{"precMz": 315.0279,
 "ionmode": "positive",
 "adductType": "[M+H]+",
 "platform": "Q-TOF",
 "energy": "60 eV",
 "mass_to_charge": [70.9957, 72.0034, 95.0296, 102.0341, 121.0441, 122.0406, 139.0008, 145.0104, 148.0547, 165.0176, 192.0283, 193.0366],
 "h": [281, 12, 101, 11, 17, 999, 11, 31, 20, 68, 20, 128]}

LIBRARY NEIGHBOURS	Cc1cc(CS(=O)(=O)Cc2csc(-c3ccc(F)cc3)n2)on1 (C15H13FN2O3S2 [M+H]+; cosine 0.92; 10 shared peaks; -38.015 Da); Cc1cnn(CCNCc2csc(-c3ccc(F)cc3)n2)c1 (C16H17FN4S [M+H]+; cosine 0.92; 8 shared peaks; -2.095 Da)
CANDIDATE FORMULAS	C12H11FN2O3S2 (+3.5 ppm), C8H9ClF2N4O5 (-7.4 ppm), C10H3ClN10O (+8.4 ppm); 98 CHNOPSFCl formulas within 10 ppm
FORMULA	C12H11FN2O3S2
SMILES	NC(=O)CS(=O)(=O)Cc1csc(-c2ccc(F)cc2)n1
